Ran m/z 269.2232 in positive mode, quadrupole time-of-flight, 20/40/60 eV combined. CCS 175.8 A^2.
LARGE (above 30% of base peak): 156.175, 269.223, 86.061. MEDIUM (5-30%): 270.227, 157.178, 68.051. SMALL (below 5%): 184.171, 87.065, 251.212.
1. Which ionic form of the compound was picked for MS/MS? [M+H]+
2. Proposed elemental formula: C15H28N2O2
3. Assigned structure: CC(C)CCC1CCN(C(=O)C2CC(O)CN2)CC1
